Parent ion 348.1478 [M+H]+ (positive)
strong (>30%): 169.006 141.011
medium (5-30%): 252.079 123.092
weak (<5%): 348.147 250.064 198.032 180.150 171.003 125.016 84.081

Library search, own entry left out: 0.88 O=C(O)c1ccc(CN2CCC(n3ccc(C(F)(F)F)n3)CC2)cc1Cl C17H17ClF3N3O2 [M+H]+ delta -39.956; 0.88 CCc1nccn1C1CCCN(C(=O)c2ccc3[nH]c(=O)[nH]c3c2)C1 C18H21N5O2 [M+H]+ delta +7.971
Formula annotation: C18H22ClN3O2
What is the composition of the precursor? C18H23ClN3O2+
Fragment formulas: 252.079 C13H15ClNO2+; 169.006 C8H6ClO2+; 141.011 C7H6ClO+; 123.092 C7H11N2+
In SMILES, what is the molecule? CCn1cc(C2CCN(Cc3ccc(C(=O)O)c(Cl)c3)CC2)cn1
MS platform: Bruker timsTOF Pro 2
Collision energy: 40 eV
Collision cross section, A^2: 191.5
